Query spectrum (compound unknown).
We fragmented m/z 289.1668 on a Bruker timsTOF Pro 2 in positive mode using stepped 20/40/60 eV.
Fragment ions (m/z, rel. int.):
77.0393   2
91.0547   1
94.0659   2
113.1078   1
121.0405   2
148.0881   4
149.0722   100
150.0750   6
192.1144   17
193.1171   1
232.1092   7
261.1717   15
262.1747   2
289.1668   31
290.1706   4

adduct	[M+H]+
precursor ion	C15H21N4O2+
formula	C15H20N4O2
smiles	O=C(c1[nH]nc2c1CCCC2)N1CCN(C2CC2)C(=O)C1
